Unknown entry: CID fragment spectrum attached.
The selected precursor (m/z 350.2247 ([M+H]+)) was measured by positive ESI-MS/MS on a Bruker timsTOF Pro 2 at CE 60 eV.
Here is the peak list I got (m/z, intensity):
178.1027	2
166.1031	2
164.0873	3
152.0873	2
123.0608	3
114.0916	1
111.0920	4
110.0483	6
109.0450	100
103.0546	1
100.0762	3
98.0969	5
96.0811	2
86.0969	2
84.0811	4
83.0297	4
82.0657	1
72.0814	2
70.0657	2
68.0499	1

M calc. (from [M+H]+): 350.2247 - 1.0073 = 349.2174 Da
Within 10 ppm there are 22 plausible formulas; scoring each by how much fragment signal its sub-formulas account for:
C19H28FN3O2 +2.5 ppm, 95%
C12H25F2N9O +6.9 ppm, 91%
C14H26F3N7 -7.9 ppm, 88%
C24H28FN -9.0 ppm, 89%
Assigned: C19H28FN3O2; ppm error +2.5; rings + double bonds 7.
With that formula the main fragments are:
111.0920 C6H11N2+, loss of C13H18FNO2
109.0450 C7H6F+, loss of C12H23N3O2; fluorobenzyl
100.0762 C5H10NO+, loss of C14H19FN2O; methylene-morpholinium
98.0969 C6H12N+, loss of C13H17FN2O2
84.0811 C5H10N+, loss of C14H19FN2O2
Fragments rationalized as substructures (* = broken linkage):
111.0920 *CN1CCCN(*)CC1
109.0450 *Cc1ccccc1F
Compound: CC(C(=O)N1CCOCC1)N1CCCN(Cc2ccccc2F)CC1; Formula: C19H28FN3O2
